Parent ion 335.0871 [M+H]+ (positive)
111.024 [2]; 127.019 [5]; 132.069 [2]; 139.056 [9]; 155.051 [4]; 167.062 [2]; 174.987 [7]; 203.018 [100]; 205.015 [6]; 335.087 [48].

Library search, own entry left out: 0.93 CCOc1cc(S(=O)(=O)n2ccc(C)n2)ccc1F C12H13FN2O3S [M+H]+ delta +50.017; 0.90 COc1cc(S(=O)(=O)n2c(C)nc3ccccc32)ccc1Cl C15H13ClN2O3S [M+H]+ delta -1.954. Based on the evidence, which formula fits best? C16H15FN2O3S. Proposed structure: CCOc1cc(S(=O)(=O)n2c(C)nc3ccccc32)ccc1F. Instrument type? Bruker timsTOF Pro 2. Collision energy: 20 eV. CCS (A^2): 172.9.
